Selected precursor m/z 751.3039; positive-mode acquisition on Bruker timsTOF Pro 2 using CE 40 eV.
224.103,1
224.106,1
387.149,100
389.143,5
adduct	[2M+Na]+
formula	C17H24N4O3S
smiles	O1CCCCC1CS(=O)(=O)Nc1ccccc1-c1nc(C(C)C)n[nH]1
name	1-(oxan-2-yl)-N-{2-[3-(propan-2-yl)-1H-1,2,4-triazol-5-yl]phenyl}methanesulfonamide
